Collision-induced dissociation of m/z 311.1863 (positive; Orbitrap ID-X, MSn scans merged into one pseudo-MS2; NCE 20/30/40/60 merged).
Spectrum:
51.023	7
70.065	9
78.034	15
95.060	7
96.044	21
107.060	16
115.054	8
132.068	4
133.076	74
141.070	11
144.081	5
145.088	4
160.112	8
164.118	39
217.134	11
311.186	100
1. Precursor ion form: [M+H]+
2. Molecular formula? C18H22N4O
3. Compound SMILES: Cc1ccc(NC(=O)N(C)C2CN(c3ccccn3)C2)cc1C
